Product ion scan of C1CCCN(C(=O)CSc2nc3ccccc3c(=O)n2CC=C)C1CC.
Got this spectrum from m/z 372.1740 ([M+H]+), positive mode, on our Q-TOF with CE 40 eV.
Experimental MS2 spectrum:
#mz,I,ion
259.0542,100,C13H11N2O2S+
231.0595,10,C12H11N2OS+
219.0231,42,
191.0281,8,C9H7N2OS+
172.0762,9,
132.0451,44,
114.1282,8,C7H16N+
Ion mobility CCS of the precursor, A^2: 189.4
